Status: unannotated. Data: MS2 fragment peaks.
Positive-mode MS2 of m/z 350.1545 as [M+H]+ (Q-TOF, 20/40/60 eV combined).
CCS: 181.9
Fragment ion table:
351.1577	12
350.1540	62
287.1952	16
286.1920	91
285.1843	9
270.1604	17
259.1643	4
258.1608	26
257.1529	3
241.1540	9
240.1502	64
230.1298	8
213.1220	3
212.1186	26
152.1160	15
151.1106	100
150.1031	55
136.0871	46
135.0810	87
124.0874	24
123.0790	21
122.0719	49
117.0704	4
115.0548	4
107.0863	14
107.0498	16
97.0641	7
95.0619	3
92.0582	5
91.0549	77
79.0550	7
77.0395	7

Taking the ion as [M+H]+, the neutral mass is 350.1545 - 1.0073 = 349.1472 Da.
The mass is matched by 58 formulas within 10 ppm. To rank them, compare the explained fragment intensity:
C11H24N7O2PS +6.4 ppm, 81%
C17H23N3O3S +3.5 ppm, 79%
C13H22F2N5O2P -2.0 ppm, 75%
C12H18F3N7O2 -0.5 ppm, 68%
Fragment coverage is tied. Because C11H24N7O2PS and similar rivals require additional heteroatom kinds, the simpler C17H23N3O3S is chosen (+3.5 ppm; RDBE 8).
Fragment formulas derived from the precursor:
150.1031 C8H12N3+, loss of C9H12O3S
136.0871 C7H10N3+, loss of C10H14O3S
135.0810 C9H11O+, loss of C8H13N3O2S
122.0719 C6H8N3+, loss of C11H16O3S
91.0549 C7H7+, loss of C10H17N3O3S; benzyl/tropylium
Parts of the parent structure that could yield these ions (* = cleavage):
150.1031 *Cc1nnc(C2CCC2)n1C
136.0871 *c1nnc(C2CCC2)n1C
135.0810 *Cc1ccccc1OCC
122.0719 *c1nnc(C2CCC2)n1*
The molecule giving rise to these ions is CCOc1ccccc1CS(=O)(=O)Cc1nnc(C2CCC2)n1C (C17H23N3O3S).
